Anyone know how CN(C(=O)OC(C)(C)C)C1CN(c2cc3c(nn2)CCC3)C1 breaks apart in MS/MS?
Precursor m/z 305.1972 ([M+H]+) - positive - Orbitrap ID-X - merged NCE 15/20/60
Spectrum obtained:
peak_mz,abundance [%]
249.1346,100
174.1026,49
205.1448,47
162.1026,14
136.0869,6
94.0650,6
148.0868,6
70.0650,5
305.1971,4
69.0446,3
160.0868,2
